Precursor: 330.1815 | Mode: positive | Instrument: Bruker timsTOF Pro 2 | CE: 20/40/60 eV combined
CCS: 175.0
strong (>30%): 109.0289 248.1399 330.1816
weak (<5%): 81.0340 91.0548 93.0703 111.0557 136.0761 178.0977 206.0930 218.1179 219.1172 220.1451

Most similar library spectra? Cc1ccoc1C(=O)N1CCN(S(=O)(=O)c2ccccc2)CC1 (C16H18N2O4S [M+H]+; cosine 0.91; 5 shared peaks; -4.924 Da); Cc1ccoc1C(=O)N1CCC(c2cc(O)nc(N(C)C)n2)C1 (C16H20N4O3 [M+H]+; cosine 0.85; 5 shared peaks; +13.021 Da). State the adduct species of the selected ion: [M+H]+. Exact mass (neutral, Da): 329.1739. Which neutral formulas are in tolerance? C18H23N3O3 (+0.9 ppm), C14H27F3NO2P (+3.3 ppm), C9H28N7O2PS (-6.2 ppm); 35 CHNOPSFCl formulas within 10 ppm. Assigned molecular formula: C18H23N3O3. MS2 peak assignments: 248.1399 C13H18N3O2+, 218.1179 C13H16NO2+, 109.0289 C6H5O2+. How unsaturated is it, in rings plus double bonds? 9. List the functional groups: amide, pyrrolidine, furan. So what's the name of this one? 5-[(3aS,6aS)-2-(3-methylfuran-2-carbonyl)-octahydrocyclopenta[c]pyrrol-3a-yl]-3-(propan-2-yl)-1,2,4-oxadiazole. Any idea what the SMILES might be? Cc1ccoc1C(=O)N1CC2CCCC2(c2nc(C(C)C)no2)C1.
